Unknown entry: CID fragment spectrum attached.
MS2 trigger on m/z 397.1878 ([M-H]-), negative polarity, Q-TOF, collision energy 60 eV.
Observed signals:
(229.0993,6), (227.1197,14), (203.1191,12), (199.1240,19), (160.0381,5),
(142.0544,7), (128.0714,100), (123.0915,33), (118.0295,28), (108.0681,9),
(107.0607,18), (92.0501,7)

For [M-H]- the neutral molecule weighs 397.1878 + 1.0073 = 398.1951.
Entry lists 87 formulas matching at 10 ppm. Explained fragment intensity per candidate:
C21H26N4O4 -0.8 ppm, 100%
C16H27ClN8O2 +1.3 ppm, 100%
C15H27N8O3P +1.8 ppm, 100%
C14H26N10O2S -2.5 ppm, 100%
Tie-break: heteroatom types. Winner C21H26N4O4 (-0.8 ppm, RDBE 11); runner-up C16H27ClN8O2 needs more element kinds.
Which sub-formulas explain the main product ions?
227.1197 C14H15N2O-, loss of C7H10N2O3
203.1191 C12H15N2O-, loss of C9H10N2O3
128.0714 C6H10NO2-, loss of C15H15N3O2
123.0915 C7H11N2-, loss of C14H14N2O4
118.0295 C7H4NO-, loss of C14H21N3O3
107.0607 C6H7N2-, loss of C15H18N2O4
92.0501 C6H6N-, loss of C15H19N3O4
Fragment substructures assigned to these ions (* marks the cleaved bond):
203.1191 *Nc1ccc(C(=O)N2CCC(*)CC2)cc1
128.0714 *N1CCC(C(=O)O)CC1
123.0915 *c1cc(C(C)(C)C)n[nH]1
92.0501 *Nc1ccc(*)cc1
Name: 1-[4-(3-tert-butyl-1H-pyrazole-5-amido)benzoyl]piperidine-4-carboxylic acid; Formula: C21H26N4O4; SMILES: CC(C)(C)c1cc(C(=O)Nc2ccc(C(=O)N3CCC(C(=O)O)CC3)cc2)[nH]n1
